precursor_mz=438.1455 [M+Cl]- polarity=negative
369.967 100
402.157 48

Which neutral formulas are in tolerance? C21H21N7O2 (+1.1 ppm), C11H30N7O5PS (-1.4 ppm), C13H31ClFN7S2 (+1.5 ppm), C17H26FN3O7 (+1.5 ppm), C17H30Cl2F3N3 (-2.0 ppm); 51 CHNOPSFCl formulas within 5 ppm. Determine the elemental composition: C21H21N7O2. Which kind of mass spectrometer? Orbitrap ID-X. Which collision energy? NCE 20%.
